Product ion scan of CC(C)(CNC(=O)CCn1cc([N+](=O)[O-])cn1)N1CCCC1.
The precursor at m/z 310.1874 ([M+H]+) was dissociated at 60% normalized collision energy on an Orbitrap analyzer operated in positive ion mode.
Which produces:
**TALL** 72.081
**MEDIUM** 55.018 55.054 126.091
